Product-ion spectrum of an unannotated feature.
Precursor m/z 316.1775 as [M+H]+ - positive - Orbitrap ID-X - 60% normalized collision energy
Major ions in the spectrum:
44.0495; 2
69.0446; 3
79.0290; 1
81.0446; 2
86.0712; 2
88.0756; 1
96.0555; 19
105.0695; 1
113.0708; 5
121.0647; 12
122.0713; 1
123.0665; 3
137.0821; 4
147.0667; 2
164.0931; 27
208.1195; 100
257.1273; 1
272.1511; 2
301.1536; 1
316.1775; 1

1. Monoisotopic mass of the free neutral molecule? 315.1695
2. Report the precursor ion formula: C16H22N5O2+
3. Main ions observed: 208.1195 C9H14N5O+; 164.0931 C7H10N5+; 123.0665 C5H7N4+; 121.0647 C8H9O+
4. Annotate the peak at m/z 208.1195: C9H14N5O+
5. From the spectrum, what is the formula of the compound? C16H21N5O2
6. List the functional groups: methoxy; aniline nitrogen; benzene ring; morpholine; pyrimidine
7. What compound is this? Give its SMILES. COc1ccc(Cc2c(N)nc(N3CCOCC3)nc2N)cc1
8. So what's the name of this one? 6-amino-5-(4-methoxybenzyl)-2-(4-morpholinyl)-4-pyrimidinylamine
